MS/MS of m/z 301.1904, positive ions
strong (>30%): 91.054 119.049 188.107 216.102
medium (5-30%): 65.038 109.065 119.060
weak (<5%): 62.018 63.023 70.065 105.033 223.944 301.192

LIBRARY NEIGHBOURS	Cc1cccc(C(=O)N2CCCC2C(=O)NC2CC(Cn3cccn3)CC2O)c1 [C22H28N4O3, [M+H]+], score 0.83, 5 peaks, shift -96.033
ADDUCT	[M+H]+
CANDIDATE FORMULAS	C15H28ClF3 (-0.1 ppm), C18H24N2O2 (-2.2 ppm), C9H26FN6O2P (-2.5 ppm), C11H24N8S (-4.5 ppm); 9 CHNOPSFCl formulas within 5 ppm
FORMULA	C18H24N2O2
PRECURSOR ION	C18H25N2O2+
FRAGMENTS	216.102 C13H14NO2+; 188.107 C12H14NO+; 119.049 C8H7O+; 91.054 C7H7+; 65.038 C5H5+
RDBE	8
GROUPS	amide, benzene ring, pyrrolidine
SMILES	Cc1ccc(C(=O)N2CCCC2C(=O)NC2CCCC2)cc1
INSTRUMENT	Orbitrap ID-X, MSn scans merged into one pseudo-MS2
COLLISION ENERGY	NCE 15/20/40/60 merged
